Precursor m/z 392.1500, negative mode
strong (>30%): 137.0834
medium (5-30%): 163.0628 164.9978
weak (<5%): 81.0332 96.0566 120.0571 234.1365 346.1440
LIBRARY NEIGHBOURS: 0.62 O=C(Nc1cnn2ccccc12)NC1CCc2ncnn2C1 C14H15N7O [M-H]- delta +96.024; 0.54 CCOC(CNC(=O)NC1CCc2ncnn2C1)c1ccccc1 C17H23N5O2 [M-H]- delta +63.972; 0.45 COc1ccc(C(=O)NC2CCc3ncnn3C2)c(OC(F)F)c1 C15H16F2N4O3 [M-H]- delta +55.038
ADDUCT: [M+HCOO]-
CANDIDATE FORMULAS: C17H22ClN5O (+1.5 ppm), C15H27ClN3O2P (-3.3 ppm), C11H24ClF2N5O3 (-5.1 ppm); 59 CHNOPSFCl formulas within 10 ppm
FORMULA: C17H22ClN5O
FRAGMENTS: 163.0628 C7H7N4O-, 137.0834 C6H9N4-, 96.0566 C4H6N3-
GROUPS: urea; benzene ring; aryl chloride
SMILES: CC(C)C(NC(=O)NC1CCc2ncnn2C1)c1ccccc1Cl
NAME: 1-[1-(2-chlorophenyl)-2-methylpropyl]-3-{5H,6H,7H,8H-[1,2,4]triazolo[1,5-a]pyridin-6-yl}urea
INSTRUMENT: Bruker timsTOF Pro 2
COLLISION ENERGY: 40 eV
CCS: 195.7
